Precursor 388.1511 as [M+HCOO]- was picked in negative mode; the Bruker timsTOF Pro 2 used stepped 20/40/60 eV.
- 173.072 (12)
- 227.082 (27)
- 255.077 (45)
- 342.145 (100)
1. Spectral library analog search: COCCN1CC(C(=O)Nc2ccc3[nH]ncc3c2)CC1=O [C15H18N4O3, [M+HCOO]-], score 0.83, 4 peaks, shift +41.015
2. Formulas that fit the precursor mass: C18H21N3O4 (-0.9 ppm), C14H17N9O2 (+6.9 ppm), C16H18FN7O (-8.1 ppm), C10H26ClN7O2S (-8.2 ppm); 52 CHNOPSFCl formulas within 10 ppm
3. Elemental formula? C18H21N3O4
4. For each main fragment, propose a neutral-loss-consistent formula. 342.145 C18H20N3O4-, 255.077 C14H11N2O3-, 227.082 C13H11N2O2-, 173.072 C10H9N2O-
5. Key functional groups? amide, benzene ring, morpholine
6. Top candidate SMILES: O=C(CCC(=O)N1CCOCC1)Nc1ccc2oc(C3CC3)nc2c1
